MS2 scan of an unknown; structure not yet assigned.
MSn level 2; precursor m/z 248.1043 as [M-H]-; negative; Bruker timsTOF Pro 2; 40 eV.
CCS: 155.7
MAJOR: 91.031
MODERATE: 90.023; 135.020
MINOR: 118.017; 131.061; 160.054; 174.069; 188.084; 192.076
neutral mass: 249.1113
precursor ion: C12H14N3O3-
formula: C12H15N3O3
rdbe: 7
smiles: CC1CN(C(=O)c2cc(C#N)c[nH]2)CC(CO)O1
name: 5-[2-(hydroxymethyl)-6-methylmorpholine-4-carbonyl]-1H-pyrrole-3-carbonitrile
